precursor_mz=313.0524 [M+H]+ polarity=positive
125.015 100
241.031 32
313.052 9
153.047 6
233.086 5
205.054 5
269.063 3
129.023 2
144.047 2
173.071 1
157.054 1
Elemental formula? C12H13ClN4O2S. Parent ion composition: C12H14ClN4O2S+. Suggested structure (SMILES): CCOC(=O)Nc1nc(SCc2ccc(Cl)cc2)n[nH]1. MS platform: Orbitrap ID-X. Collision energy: NCE 20.
